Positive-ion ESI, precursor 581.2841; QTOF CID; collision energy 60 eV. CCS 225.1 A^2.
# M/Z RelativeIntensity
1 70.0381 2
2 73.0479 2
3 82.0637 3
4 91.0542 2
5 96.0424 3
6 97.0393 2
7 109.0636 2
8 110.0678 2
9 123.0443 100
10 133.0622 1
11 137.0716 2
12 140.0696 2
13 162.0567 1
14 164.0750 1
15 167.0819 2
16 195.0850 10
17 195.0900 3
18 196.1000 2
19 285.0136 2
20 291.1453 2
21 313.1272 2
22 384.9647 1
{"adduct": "[2M+H]+", "formula": "C14H18N4O3", "fragments": "123.0443 C7H7O2+, 96.0424 C5H6NO+", "groups": "amide, alcohol, pyrrolidine, furan", "smiles": "c1cnnn1CC1(O)CCN(C(=O)c2oc(C)cc2C)C1", "name": "1-(3,5-dimethylfuran-2-carbonyl)-3-[(1H-1,2,3-triazol-1-yl)methyl]pyrrolidin-3-ol"}
